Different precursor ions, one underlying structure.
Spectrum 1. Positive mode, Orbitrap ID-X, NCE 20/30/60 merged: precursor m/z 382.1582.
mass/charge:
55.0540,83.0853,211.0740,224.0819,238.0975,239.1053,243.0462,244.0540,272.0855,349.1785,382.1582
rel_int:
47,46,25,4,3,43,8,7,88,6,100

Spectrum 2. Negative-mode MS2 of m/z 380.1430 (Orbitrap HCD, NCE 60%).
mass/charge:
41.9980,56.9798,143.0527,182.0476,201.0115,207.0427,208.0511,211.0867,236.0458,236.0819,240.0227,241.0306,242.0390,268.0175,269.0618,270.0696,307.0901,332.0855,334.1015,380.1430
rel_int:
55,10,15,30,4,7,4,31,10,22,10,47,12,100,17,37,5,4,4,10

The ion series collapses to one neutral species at 381.1509 from 382.1582 as [M+H]+; 381.1503 from 380.1430 as [M-H]-.
{"formula": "C21H23N3O2S", "fragments": "from the [M+H]+ precursor, 349.1785 C21H23N3O2+; 272.0855 C14H14N3OS+; 244.0540 C12H10N3OS+; 83.0853 C6H11+; 55.0540 C4H7+", "smiles": "CCN1C(=O)c2cccnc2Sc2cc(NC(=O)C3CCCCC3)ccc21", "name": "N-(6-ETHYL-5-OXO-5,6-DIHYDROPYRIDO[2,3-B][1,5]BENZOTHIAZEPIN-9-YL)CYCLOHEXANECARBOXAMIDE"}
